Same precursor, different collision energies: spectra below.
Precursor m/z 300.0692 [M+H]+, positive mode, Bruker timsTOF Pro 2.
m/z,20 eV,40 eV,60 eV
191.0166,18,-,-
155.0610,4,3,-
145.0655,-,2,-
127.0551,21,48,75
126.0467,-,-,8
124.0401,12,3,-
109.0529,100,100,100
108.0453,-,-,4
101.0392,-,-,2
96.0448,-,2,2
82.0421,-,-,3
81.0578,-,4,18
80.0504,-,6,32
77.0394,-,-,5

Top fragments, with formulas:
191.0166 C10H7O2S+, 127.0551 C10H7+, 109.0529 C6H7NO+, 81.0578 C5H7N+, 80.0504 C5H6N+
Formula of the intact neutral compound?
C16H13NO3S
Resolved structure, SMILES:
O=S(=O)(Nc1cccc(O)c1)c1ccc2ccccc2c1
